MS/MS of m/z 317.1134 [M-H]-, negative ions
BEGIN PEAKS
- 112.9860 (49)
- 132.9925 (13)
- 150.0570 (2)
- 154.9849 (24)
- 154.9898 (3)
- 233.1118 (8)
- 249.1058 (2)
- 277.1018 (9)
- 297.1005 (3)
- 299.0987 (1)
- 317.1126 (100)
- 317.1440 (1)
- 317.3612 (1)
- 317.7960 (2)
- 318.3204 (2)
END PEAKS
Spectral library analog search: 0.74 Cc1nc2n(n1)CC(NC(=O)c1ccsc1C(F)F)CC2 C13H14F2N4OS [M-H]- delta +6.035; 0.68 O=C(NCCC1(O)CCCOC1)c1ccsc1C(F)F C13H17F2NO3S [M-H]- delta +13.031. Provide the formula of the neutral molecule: C14H20F2N2O2S. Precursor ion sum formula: C14H19F2N2O2S-. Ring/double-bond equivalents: 5. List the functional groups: amide, alcohol, tertiary amine, piperidine, thiophene. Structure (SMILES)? CN1CCC(CCO)(NC(=O)c2ccsc2C(F)F)CC1. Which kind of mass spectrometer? Bruker timsTOF Pro 2. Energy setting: 20/40/60 eV combined. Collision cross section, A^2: 190.4.
